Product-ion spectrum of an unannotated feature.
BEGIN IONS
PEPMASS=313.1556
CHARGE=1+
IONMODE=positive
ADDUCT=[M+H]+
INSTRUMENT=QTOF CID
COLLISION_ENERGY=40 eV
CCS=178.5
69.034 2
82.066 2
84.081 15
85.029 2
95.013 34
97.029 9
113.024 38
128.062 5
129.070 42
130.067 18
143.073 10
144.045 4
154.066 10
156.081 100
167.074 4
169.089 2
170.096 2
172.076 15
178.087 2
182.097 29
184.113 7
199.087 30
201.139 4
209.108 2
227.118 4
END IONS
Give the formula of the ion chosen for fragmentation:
C18H21N2O3+
How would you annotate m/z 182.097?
C13H12N+
The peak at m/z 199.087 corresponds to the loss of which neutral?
C6H10O2
So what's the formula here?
C18H20N2O3
Does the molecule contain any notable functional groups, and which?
carboxylic acid, amide, benzene ring, indole, piperidine
Structure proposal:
O=C(O)C1(C(=O)N2CCC(c3c[nH]c4ccccc34)CC2)CC1
